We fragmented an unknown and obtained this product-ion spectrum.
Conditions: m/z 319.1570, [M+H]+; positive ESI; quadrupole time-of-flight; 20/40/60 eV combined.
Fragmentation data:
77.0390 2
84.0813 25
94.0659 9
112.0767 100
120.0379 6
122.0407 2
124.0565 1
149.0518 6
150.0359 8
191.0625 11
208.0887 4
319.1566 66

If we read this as [M+H]+, the neutral should be 319.1570 - 1.0073 = 318.1497 Da.
Formula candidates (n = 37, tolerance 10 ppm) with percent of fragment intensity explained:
C17H23N2O2P 0.0 ppm, 95%
C16H19FN4O2 +1.6 ppm, 98%
C9H16F2N10O +6.5 ppm, 100%
C11H22N6O3S +7.3 ppm, 97%
Fragments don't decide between C16H19FN4O2 and C9H16F2N10O here. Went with C16H19FN4O2 (+1.6 ppm, RDBE 9).
Reading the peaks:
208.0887 C10H11FN3O+, loss of C6H9NO
191.0625 C10H8FN2O+, loss of C6H12N2O
150.0359 C8H5FNO+, loss of C8H15N3O
149.0518 C8H6FN2+, loss of C8H14N2O2
112.0767 C6H10NO+, loss of C10H10FN3O
84.0813 C5H10N+, loss of C11H10FN3O2; tetrahydropyridinium (piperidine type)
Fragment-to-structure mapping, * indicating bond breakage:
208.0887 *NC(c1noc(C)n1)c1ccccc1F
191.0625 *C(c1noc(C)n1)c1ccccc1F
150.0359 *C(=O)NC(*)c1ccccc1F
112.0767 *C(=O)C1CCNCC1
Verdict: Cc1nc(C(NC(=O)C2CCNCC2)c2ccccc2F)no1 (formula C16H19FN4O2).
